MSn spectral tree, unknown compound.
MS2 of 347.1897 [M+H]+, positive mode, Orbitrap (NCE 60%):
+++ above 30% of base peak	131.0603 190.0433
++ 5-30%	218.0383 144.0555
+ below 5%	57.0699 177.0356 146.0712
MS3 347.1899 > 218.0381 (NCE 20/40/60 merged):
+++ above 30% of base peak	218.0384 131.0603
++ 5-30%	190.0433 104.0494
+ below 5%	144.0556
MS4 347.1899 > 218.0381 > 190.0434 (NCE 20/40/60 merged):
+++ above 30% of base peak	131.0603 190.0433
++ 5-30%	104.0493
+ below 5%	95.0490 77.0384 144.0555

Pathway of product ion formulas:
C18H27N4OS+ -(C8H19N)-> C10H8N3OS+ -(CO)-> C9H8N3S+
FORMULA: C18H26N4OS
SMILES: CCCCNc1nc(SCC(=O)NC(C)CC)nc2ccccc12
